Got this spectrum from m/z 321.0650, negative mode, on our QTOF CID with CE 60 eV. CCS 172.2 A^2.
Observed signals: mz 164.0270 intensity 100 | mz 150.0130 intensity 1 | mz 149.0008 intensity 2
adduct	[M-H]-
neutral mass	322.0720
candidate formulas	C15H15ClN2O4 (+0.8 ppm), C12H22Cl2F2OS (-4.3 ppm), C12H15FO9 (+7.0 ppm), C16H13F3N2S (-8.9 ppm), C18H17Cl2F (+9.8 ppm); 87 CHNOPSFCl formulas within 10 ppm
formula	C15H15ClN2O4
fragments	164.0270 C9H7ClN-
groups	carboxylic acid; amide; benzene ring; indole; morpholine; aryl chloride
smiles	Cn1c(C(=O)N2CCOCC2C(=O)O)c(Cl)c2ccccc21
name	4-(3-chloro-1-methyl-1H-indole-2-carbonyl)morpholine-3-carboxylic acid
